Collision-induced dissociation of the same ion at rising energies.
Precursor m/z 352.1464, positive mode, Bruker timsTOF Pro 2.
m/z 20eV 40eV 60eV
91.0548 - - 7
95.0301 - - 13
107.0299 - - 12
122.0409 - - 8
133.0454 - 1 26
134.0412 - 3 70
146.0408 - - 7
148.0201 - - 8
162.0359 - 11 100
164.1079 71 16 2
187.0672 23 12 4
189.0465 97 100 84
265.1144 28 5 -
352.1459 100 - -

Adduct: [M+H]+
Formula: C20H18FN3O2
Smiles: O=C(c1c[nH]nc1-c1ccc(F)cc1)N1CCOC(c2ccccc2)C1
